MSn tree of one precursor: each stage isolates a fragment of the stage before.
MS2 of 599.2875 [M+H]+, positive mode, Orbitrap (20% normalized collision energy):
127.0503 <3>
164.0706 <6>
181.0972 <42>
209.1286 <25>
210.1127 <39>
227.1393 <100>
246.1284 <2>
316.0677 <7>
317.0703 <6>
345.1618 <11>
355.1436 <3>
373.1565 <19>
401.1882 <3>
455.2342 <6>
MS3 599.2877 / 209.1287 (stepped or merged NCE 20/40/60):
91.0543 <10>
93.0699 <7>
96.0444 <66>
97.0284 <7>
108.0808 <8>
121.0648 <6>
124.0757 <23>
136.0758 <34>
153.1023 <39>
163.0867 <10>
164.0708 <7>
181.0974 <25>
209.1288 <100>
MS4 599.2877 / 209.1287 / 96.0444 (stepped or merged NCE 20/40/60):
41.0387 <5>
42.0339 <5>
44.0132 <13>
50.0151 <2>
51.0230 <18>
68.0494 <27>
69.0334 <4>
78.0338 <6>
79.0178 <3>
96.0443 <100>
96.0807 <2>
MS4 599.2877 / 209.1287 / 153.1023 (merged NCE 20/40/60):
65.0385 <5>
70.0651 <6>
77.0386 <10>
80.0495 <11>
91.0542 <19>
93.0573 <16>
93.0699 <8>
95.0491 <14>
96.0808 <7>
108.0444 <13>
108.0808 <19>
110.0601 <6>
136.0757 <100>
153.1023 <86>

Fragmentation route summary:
C31H40FN4O7+, minus C20H23FN2O5 gives C11H17N2O2+, minus C6H11NO gives C5H6NO+
C31H40FN4O7+, minus C20H23FN2O5 gives C11H17N2O2+, minus C3H4O gives C8H13N2O+
Anyone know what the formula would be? C31H39FN4O7
Which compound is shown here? Rupintrivir
Molecular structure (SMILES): CCOC(=O)C=CC(CC1CCNC1=O)NC(=O)C(CC(=O)C(NC(=O)c1cc(C)on1)C(C)C)Cc1ccc(F)cc1
